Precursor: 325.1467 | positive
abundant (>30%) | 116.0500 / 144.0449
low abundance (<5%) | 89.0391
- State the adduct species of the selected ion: [M+H]+
- Formula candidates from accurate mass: C20H21ClN2 (+0.3 ppm), C18H17FN4O (+2.4 ppm), C12H22ClFN4O3 (+9.2 ppm); 43 CHNOPSFCl formulas within 10 ppm
- Elemental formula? C18H17FN4O
- What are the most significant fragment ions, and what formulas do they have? 144.0449 C9H6NO+, 116.0500 C8H6N+
- What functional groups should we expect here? amide; benzene ring; pyridine; indole; pyrrolidine; aryl fluoride
- Structure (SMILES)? C1C(NC(=O)c2ccc3[nH]ccc3c2)CCN1c1ncccc1F
- Instrument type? Bruker timsTOF Pro 2
- CE: 40 eV
- CCS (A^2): 177.1
